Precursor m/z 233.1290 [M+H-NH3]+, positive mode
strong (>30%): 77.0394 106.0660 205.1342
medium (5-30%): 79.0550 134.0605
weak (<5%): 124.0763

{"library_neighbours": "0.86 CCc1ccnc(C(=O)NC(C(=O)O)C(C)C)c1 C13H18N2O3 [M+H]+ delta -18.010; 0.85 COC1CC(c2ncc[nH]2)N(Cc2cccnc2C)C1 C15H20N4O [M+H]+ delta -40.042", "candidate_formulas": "C13H19N3O2 (+2.2 ppm), C10H20FN3O3 (-2.4 ppm), C12H24ClNO2 (-5.2 ppm), C8H20ClN7 (+5.6 ppm); 5 CHNOPSFCl formulas within 10 ppm", "formula": "C13H19N3O2", "fragments": "205.1342 C12H17N2O+; 106.0660 C7H8N+; 77.0394 C6H5+", "smiles": "Cc1cnc(C(=O)N(C)C(C)(C)C(N)=O)c(C)c1", "name": "2-[1-(3,5-dimethylpyridin-2-yl)-N-methylformamido]-2-methylpropanamide", "instrument": "Bruker timsTOF Pro 2", "collision_energy": "20/40/60 eV combined", "ccs": "151.0"}
